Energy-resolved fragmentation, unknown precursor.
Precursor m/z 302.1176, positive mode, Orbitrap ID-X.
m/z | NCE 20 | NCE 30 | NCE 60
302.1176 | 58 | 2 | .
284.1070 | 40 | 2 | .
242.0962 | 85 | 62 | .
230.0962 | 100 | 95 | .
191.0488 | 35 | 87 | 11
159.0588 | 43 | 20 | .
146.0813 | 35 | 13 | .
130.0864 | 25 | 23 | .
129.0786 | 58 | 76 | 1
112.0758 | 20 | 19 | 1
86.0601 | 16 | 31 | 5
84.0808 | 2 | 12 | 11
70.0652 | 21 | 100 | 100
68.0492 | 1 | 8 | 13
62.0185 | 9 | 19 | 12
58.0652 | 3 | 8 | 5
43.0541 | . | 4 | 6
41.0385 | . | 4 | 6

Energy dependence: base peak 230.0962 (C9H16N3O2S+) at low CE -> 70.0652 (C4H8N+) at high CE.
{"adduct": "[M+H]+", "fragments": "284.1070 C12H18N3O3S+, 242.0962 C10H16N3O2S+, 230.0962 C9H16N3O2S+, 130.0864 C6H12NO2+, 129.0786 C6H11NO2+, 112.0758 C6H10NO+, 86.0601 C4H8NO+, 84.0808 C5H10N+", "formula": "C12H19N3O4S", "smiles": "CC(C)c1ncc(S(=O)(=O)N(CCC(=O)O)C2CC2)[nH]1"}
